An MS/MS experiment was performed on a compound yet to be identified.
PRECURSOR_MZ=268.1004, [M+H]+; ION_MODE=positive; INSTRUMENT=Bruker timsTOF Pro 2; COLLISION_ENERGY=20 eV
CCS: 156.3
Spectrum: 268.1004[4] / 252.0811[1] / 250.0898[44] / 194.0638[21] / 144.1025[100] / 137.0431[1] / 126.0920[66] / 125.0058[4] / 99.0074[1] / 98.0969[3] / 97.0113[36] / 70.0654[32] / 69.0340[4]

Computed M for [M+H]+: 268.1004 - 1.0073 = 267.0931
10 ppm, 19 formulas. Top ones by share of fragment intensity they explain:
C13H17NO3S +0.8 ppm, 100%
C10H18FNO4S -3.5 ppm, 92%
C7H18N5O2PS +4.6 ppm, 100%
Result: C13H17NO3S (+0.8 ppm, RDBE 6). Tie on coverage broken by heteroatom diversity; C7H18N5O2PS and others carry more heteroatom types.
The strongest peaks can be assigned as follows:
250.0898 C13H16NO2S+, loss of water (H2O)
194.0638 C10H12NOS+, loss of C3H6O2
144.1025 C7H14NO2+, loss of C6H4OS
126.0920 C7H12NO+, loss of C6H6O2S
125.0058 C6H5OS+, loss of C7H13NO2
98.0969 C6H12N+, loss of C7H6O3S
97.0113 C5H5S+, loss of C8H13NO3
70.0654 C4H8N+, loss of C9H10O3S
69.0340 C4H5O+, loss of C9H13NO2S
Proposed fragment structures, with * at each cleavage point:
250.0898 *C(=O)C(C)CN(C(=O)Cc1ccsc1)C1CC1
194.0638 *CN(C(=O)Cc1ccsc1)C1CC1
144.1025 *N(CC(C)C(=O)O)C1CC1
125.0058 *C(=O)Cc1ccsc1
The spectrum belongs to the C13H17NO3S compound C1CC1N(CC(C)C(=O)O)C(=O)Cc1ccsc1.
